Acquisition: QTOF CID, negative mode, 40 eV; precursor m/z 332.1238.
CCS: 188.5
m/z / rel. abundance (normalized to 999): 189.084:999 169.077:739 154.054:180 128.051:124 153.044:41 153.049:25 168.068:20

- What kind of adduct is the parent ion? [M-H]-
- Formulas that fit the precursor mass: C17H20FN3OS (-0.1 ppm), C8H21ClFN7O4 (-5.0 ppm), C13H20FN3O6 (-7.6 ppm); 53 CHNOPSFCl formulas within 10 ppm
- Anyone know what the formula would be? C17H20FN3OS
- Assigned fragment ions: 189.084 C11H10FN2-, 169.077 C11H9N2-, 154.054 C10H6N2-, 153.044 C10H5N2-
- Double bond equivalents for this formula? 9
- Present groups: amide; thioether; benzene ring; pyrazole; aryl fluoride
- Predicted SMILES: Cc1cc(C)n(-c2ccc(C(=O)NC3CCSCC3)cc2F)n1
- Compound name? 4-(3,5-dimethyl-1H-pyrazol-1-yl)-3-fluoro-N-(thian-4-yl)benzamide
